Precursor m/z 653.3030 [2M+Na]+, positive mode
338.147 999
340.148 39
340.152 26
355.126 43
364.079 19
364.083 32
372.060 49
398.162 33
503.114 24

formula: C17H21N3O3
precursor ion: C34H42N6NaO6+
instrument: Bruker timsTOF Pro 2
collision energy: 20 eV
